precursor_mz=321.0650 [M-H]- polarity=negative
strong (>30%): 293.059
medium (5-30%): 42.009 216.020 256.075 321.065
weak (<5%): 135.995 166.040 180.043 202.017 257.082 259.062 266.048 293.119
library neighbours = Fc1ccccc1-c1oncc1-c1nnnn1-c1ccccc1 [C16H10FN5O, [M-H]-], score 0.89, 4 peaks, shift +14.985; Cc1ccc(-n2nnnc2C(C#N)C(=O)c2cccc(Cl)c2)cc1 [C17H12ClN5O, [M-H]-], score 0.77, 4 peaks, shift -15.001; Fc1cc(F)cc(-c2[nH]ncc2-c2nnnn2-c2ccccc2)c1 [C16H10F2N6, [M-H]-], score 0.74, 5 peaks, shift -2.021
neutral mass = 322.0734
candidate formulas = C7H17Cl2FN6O3 (-0.1 ppm), C11H19ClF3O3P (+3.2 ppm), C16H11ClN6 (-3.4 ppm), C11H8F2N8O2 (-4.8 ppm), C14H20Cl2O4 (-4.9 ppm); 42 CHNOPSFCl formulas within 5 ppm
formula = C16H11ClN6
smiles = c1(Cl)ccccc1-c1[nH]ncc1-c1nnnn1-c1ccccc1
instrument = Orbitrap ID-X
collision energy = merged NCE 20/30/60
